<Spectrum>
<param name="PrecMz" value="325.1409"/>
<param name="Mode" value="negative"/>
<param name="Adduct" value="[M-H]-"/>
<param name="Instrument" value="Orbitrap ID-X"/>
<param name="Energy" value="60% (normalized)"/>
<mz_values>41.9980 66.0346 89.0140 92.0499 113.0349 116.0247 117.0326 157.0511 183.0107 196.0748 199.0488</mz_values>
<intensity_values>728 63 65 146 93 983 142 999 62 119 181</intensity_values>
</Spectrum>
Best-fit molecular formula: C16H18N6O2
2D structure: CC(C)NC(=O)Cc1nnc2cc(-c3nc(C4CC4)no3)ccn12
Proper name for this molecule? 2-[7-(3-CYCLOPROPYL-1,2,4-OXADIAZOL-5-YL)-[1,2,4]TRIAZOLO[4,3-A]PYRIDIN-3-YL]-N-(PROPAN-2-YL)ACETAMIDE
